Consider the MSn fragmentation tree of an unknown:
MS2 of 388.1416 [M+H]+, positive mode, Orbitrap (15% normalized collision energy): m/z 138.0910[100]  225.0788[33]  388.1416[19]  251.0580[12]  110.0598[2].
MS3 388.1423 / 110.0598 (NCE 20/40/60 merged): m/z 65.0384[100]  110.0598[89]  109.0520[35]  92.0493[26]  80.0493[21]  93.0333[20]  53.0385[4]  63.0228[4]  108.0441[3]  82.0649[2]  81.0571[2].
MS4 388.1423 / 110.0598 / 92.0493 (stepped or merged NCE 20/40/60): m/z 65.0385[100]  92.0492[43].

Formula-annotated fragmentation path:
C20H23ClN3O3+, minus C14H15ClN2O2 gives C6H8NO+, minus H2O gives C6H6N+
FORMULA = C20H22ClN3O3
SMILES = CCOc1ccccc1NC(=O)NCC1CC(=O)N(c2ccc(Cl)cc2)C1
